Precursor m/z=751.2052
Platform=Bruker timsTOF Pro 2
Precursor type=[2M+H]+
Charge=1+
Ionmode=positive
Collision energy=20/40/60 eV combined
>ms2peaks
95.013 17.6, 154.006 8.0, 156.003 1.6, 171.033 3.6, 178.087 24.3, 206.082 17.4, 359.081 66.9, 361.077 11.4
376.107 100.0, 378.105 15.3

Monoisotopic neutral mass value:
375.0986
Formula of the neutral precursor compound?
C18H18ClN3O4
Precursor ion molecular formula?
C36H37Cl2N6O8+
Major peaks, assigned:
376.107 C18H19ClN3O4+; 206.082 C11H12NO3+; 178.087 C10H12NO2+; 154.006 C7H5ClNO+; 95.013 C5H3O2+
Index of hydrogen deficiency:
11
Which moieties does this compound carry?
amide, benzene ring, piperidine, furan, aryl chloride
In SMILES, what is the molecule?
NC(=O)c1ccc(NC(=O)C2CCN(C(=O)c3ccoc3)CC2)cc1Cl
